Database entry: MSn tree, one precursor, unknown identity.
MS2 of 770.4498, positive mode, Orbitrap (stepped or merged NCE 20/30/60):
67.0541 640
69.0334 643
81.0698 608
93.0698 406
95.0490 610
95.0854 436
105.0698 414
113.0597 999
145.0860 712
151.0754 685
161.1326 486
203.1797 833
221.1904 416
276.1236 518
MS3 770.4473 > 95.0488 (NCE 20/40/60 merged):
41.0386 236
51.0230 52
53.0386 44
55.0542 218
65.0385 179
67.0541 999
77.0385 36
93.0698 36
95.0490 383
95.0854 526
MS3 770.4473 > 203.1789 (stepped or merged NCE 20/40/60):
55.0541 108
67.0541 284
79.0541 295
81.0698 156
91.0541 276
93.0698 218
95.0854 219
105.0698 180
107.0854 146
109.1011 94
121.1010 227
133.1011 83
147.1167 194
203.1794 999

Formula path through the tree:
C43H64NO11+ -(C37H57NO10)-> C6H7O+
Ion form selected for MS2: [M+H]+
Which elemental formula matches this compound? C43H63NO11
What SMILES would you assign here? COC1CC(OC2C(C)=CCC3CC(CC4(CCC(C)C(C5CCCCC5)O4)O3)OC(=O)C3C=C(C)C(=NO)C4OCC(=CC=CC2C)C34O)OC(C)C1O
Name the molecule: selamectin
